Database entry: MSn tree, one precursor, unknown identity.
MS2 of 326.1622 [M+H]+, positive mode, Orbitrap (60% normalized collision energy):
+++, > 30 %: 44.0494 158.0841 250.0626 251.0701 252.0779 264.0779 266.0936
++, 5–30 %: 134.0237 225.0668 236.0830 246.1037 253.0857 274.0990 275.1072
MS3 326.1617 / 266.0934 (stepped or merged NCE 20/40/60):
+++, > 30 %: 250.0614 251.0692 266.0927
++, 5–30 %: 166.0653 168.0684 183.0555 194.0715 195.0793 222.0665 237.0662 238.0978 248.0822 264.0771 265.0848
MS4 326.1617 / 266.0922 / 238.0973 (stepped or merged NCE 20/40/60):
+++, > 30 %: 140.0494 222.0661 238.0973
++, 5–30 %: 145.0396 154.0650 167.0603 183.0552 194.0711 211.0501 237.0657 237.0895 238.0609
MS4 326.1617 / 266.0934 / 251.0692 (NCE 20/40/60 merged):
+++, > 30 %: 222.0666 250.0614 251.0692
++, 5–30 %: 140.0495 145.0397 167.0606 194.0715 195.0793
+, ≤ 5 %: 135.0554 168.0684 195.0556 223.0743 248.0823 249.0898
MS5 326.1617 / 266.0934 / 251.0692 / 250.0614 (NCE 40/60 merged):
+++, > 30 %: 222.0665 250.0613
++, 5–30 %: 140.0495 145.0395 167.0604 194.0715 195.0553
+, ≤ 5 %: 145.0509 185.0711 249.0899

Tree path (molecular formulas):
C17H20N5O2+, minus C2H8N2 gives C15H12N3O2+, minus CO gives C14H12N3O+
C17H20N5O2+, minus C2H8N2 gives C15H12N3O2+, minus CH3 gives C14H9N3O2+, minus H gives C14H8N3O2+
Formula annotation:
C17H19N5O2
Likely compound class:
Isoquinolines and derivatives / Isoquinoline quinones
Name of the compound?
Pixantrone
Can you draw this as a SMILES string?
NCCNc1ccc(NCCN)c2c1C(=O)c1ccncc1C2=O
